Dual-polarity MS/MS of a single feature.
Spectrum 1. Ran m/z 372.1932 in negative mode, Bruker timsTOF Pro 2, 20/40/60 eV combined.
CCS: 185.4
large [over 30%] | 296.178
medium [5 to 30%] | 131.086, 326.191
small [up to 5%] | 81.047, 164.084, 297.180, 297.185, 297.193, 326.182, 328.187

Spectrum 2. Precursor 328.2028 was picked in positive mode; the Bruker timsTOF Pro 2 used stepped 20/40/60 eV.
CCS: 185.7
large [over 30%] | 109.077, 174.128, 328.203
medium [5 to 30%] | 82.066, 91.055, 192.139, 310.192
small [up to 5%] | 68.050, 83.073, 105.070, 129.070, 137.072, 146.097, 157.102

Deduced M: 327.1950 from 372.1932 as [M+HCOO]-, 327.1955 from 328.2028 as [M+H]+.
formula: C19H25N3O2
fragments: from the [M+HCOO]- precursor, 296.178 C18H22N3O-; 131.086 C10H11-
smiles: Cc1n[nH]c(C)c1CC(=O)N1CCCC(CO)(c2ccccc2)C1
name: 2-(3,5-dimethyl-1H-pyrazol-4-yl)-1-[3-(hydroxymethyl)-3-phenylpiperidin-1-yl]ethan-1-one
